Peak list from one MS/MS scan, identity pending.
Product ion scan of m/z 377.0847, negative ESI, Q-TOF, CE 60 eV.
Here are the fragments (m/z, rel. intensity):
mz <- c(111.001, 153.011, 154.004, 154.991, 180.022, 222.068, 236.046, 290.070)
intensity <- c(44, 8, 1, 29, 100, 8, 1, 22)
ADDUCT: [M-H]-
FORMULA: C17H19ClN4O2S
SMILES: CCc1nnc(NC(=O)C2CCCN(C(=O)c3ccc(Cl)cc3)C2)s1
